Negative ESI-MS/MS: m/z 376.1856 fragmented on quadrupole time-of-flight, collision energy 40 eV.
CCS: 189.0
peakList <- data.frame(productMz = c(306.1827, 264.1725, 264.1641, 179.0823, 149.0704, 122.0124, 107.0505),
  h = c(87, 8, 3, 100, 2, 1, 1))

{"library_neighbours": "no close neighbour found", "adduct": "[M-H]-", "neutral_mass": "377.1926", "formula": "C17H26F3N3O3", "smiles": "CC(C)Cn1[nH]c(CC(=O)N2CCC(C(C)(O)C(F)(F)F)CC2)cc1=O"}
